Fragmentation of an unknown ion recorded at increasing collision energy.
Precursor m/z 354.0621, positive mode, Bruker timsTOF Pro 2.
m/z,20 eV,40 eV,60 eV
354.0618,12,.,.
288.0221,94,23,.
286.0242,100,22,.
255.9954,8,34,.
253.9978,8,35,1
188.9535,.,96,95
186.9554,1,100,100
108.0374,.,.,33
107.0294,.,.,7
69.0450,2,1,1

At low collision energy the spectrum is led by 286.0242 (C12H14BrFNO+); at high energy, 186.9554 (C7H5BrF+) takes over.
Adduct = [M+H]+
Fragments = 286.0242 C12H14BrFNO+; 253.9978 C11H10BrFN+; 186.9554 C7H5BrF+; 108.0374 C7H5F+
Formula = C15H17BrFN3O
Name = 2-[(4R)-1-[(2-bromo-6-fluorophenyl)methyl]-4-methoxypyrrolidin-2-yl]-1H-imidazole
Smiles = COC1CC(c2ncc[nH]2)N(Cc2c(F)cccc2Br)C1
